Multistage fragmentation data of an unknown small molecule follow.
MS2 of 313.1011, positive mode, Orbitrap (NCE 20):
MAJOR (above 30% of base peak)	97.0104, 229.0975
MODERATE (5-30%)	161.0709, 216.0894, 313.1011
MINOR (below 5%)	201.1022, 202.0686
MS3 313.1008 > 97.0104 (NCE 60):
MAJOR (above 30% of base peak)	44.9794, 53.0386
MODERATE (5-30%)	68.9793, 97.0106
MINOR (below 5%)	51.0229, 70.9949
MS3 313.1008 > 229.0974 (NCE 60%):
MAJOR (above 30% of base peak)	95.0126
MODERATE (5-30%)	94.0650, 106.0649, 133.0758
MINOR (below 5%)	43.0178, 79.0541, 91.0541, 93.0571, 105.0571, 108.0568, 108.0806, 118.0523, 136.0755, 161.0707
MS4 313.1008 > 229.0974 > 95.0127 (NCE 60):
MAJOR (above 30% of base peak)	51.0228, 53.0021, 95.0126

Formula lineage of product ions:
C17H17N2O2S+ -(C12H12N2O2)-> C5H5S+
C17H17N2O2S+ -(C4H4S)-> C13H13N2O2+ -(C8H10N2)-> C5H3O2+
Question: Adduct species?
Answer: [M+H]+
Question: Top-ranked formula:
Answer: C17H16N2O2S
Question: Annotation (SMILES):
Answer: Cc1cc(NCc2cccs2)ccc1NC(=O)c1ccco1
